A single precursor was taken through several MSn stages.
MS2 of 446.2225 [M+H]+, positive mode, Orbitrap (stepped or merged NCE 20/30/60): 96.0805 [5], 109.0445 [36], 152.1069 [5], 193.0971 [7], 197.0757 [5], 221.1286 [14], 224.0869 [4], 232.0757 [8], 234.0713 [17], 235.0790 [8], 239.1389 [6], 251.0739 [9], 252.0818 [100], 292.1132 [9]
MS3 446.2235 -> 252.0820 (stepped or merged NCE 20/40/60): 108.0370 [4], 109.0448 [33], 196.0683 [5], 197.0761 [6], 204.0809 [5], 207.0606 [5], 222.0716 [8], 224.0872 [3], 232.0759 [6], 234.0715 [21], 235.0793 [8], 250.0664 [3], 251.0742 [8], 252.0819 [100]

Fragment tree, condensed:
C27H29FN3O2+ -(C11H18N2O)-> C16H11FNO+
Formula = C27H28FN3O2
Smiles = O=C(c1cc2ccccc2n1Cc1ccccc1F)N1CCC2C(CCC(=O)N2C2CC2)C1
